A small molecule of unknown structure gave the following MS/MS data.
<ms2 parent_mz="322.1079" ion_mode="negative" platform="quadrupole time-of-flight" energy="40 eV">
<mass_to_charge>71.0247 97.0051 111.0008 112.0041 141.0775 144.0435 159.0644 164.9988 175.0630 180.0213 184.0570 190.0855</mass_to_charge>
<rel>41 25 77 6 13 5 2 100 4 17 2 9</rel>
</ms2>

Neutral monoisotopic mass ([M-H]-): 322.1079 + 1.0073 = 323.1152 Da
Mass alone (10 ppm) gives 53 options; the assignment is C14H18ClN5O2, error +0.8 ppm, RDBE 8.
Formulas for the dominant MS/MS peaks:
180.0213 C9H7ClNO-, loss of C5H10N4O
141.0775 C5H9N4O-, loss of C9H8ClNO
111.0008 C6H4Cl-, loss of C8H13N5O2
71.0247 C2H3N2O-, loss of C12H14ClN3O
Substructures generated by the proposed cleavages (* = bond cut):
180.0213 *C(=O)NC(C)c1ccc(Cl)cc1
141.0775 *NCc1nc(N(C)C)no1
111.0008 *c1ccc(Cl)cc1
71.0247 *CNC(=O)N*
Compound: CC(NC(=O)NCc1nc(N(C)C)no1)c1ccc(Cl)cc1; Formula: C14H18ClN5O2
